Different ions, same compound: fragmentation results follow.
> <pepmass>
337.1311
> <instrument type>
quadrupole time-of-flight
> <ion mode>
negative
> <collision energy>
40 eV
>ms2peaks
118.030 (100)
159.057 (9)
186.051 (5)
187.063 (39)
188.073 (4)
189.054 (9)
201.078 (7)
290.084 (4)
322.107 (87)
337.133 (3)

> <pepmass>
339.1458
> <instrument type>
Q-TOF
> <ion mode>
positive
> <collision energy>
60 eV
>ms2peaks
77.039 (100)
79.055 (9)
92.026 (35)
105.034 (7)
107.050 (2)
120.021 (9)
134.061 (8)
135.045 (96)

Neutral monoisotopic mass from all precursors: 338.1384 from 337.1311 as [M-H]-, 338.1385 from 339.1458 as [M+H]+.
Neutral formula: C18H18N4O3. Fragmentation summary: from the [M+H]+ precursor, 135.045 C8H7O2+, 134.061 C8H8NO+, 105.034 C7H5O+, 79.055 C6H7+, 77.039 C6H5+. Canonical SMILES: COc1ccc(-c2nc(CNC(=O)c3ccccc3OC)n[nH]2)cc1.
